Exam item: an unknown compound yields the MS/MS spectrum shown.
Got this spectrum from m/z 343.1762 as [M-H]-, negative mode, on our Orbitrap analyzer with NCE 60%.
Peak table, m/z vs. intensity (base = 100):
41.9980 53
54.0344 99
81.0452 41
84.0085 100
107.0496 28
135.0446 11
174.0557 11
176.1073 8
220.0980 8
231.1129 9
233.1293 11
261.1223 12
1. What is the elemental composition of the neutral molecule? C18H24N4O3
2. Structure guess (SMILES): Cc1cc(C(=O)NCC(O)c2ccnn2C)ccc1N1CCOCC1
